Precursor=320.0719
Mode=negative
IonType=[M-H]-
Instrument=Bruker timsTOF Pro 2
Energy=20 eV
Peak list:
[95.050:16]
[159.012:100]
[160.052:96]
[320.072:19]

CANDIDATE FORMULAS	C9H18F3N3O2S2 (-0.2 ppm), C14H15N3O4S (+2.6 ppm), C16H16ClNO4 (+7.4 ppm); 72 CHNOPSFCl formulas within 10 ppm
FORMULA	C14H15N3O4S
FRAGMENTS	160.052 C8H6N3O-; 159.012 C6H7O3S-; 95.050 C6H7O-
GROUPS	lactam, sulfonamide, pyridine, furan
SMILES	Cc1cc(S(=O)(=O)N2c3ncccc3NC(=O)C2C)c(C)o1
